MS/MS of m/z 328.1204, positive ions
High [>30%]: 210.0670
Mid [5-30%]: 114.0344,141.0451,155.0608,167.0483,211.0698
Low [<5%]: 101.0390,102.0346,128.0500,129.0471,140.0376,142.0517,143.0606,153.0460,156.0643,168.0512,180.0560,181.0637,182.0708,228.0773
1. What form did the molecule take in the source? [M+H]+
2. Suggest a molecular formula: C19H13N5O
3. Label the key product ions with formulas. 210.0670 C12H8N3O+, 155.0608 C10H7N2+
4. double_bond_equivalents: 16
5. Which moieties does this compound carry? nitrile; benzene ring; pyrazole
6. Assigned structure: Cc1cc(-c2nc(-c3ccccc3)no2)nn1-c1cccc(C#N)c1
7. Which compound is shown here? 3-[5-methyl-3-(3-phenyl-1,2,4-oxadiazol-5-yl)-1H-pyrazol-1-yl]benzonitrile
8. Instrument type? Bruker timsTOF Pro 2
9. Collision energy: 20/40/60 eV combined
10. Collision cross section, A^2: 186.1
